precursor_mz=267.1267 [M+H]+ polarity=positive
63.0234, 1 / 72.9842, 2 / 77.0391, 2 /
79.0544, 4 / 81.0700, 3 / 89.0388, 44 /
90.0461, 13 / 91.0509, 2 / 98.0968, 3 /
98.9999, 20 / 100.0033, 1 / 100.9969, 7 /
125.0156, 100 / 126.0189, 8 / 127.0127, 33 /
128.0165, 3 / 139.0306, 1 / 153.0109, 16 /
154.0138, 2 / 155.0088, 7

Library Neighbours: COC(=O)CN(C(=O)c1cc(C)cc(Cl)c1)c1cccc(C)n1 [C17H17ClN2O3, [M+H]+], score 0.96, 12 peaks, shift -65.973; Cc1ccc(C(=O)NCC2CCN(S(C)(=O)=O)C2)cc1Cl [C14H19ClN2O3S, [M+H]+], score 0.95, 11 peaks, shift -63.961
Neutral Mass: 266.1186
Formula: C14H19ClN2O
Precursor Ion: C14H20ClN2O+
Fragments: 153.0109 C8H6ClO+; 125.0156 C7H6Cl+; 89.0388 C7H5+
Smiles: C1CCN(C(=O)c2ccc(Cl)c(C)c2)C(CN)C1
Instrument: Bruker timsTOF Pro 2
Collision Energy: 60 eV
Ccs: 166.9
